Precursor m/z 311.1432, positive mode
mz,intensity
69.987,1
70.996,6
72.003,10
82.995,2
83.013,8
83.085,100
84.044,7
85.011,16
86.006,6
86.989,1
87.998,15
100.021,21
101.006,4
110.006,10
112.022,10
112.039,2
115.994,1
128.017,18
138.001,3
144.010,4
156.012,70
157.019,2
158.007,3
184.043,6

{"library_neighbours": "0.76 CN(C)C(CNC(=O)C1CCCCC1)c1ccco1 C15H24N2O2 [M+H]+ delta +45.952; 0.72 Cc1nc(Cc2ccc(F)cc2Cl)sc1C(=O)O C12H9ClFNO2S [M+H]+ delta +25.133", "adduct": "[M+H]+", "candidate_formulas": "C15H22N2O3S (+2.6 ppm), C12H20F2N2O5 (+6.1 ppm), C16H23O4P (+8.2 ppm); 36 CHNOPSFCl formulas within 10 ppm", "formula": "C15H22N2O3S", "rdbe": "6", "smiles": "CCOC(=O)c1sc(CNC(=O)C2CCCCC2)nc1C", "instrument": "Bruker timsTOF Pro 2", "collision_energy": "60 eV", "ccs": "177.9"}
